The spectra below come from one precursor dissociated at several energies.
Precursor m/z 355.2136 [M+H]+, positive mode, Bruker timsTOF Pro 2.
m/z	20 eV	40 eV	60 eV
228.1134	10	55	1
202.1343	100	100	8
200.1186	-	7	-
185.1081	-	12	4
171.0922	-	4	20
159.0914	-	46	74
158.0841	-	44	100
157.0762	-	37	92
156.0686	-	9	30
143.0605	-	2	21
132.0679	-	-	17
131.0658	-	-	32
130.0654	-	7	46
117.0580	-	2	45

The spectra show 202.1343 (C12H16N3+) as the strongest signal at low energy, with 158.0841 (C10H10N2+) taking its place at high energy.
{"formula": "C20H26N4O2", "smiles": "c1ccc2[nH]ccc2c1N1CCN(C(=O)NCC2CCOC2C=C)CC1"}
